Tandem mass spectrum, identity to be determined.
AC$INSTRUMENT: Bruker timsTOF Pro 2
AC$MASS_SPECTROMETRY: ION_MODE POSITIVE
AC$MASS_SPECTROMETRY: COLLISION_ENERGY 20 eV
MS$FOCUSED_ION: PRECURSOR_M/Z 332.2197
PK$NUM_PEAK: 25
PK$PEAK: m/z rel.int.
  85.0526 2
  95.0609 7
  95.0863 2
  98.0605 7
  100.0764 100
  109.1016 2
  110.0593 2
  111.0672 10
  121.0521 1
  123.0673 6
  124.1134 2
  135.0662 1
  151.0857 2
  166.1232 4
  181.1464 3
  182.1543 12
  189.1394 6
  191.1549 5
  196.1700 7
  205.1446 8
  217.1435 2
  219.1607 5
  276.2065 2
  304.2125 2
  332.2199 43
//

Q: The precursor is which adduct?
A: [M+H]+
Q: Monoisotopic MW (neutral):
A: 331.2121
Q: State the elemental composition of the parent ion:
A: C16H26N7O+
Q: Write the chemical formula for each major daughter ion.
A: 196.1700 C12H22NO+, 191.1549 C12H19N2+, 182.1543 C11H20NO+, 100.0764 C5H10NO+, 98.0605 C5H8NO+
Q: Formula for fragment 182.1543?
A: C11H20NO+
Q: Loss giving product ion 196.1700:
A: C4H4N6
Q: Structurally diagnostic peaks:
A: 100.0764 = methylene-morpholinium
Q: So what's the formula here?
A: C16H25N7O
Q: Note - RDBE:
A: 8
Q: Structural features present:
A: tertiary amine, aniline nitrogen, morpholine
Q: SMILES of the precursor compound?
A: c1cc2nnnn2nc1NCC1(CN2CCOCC2)CCCCC1
